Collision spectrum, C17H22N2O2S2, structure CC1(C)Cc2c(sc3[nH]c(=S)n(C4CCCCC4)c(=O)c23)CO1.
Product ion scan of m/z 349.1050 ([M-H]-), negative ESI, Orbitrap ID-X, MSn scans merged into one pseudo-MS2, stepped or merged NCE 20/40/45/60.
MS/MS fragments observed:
349.102:0.39, 291.061:1.00, 276.038:0.08, 231.095:0.10, 208.984:0.44
165.978:0.14, 148.009:0.06, 134.006:0.03, 69.988:0.04, 57.975:0.56
41.998:0.10
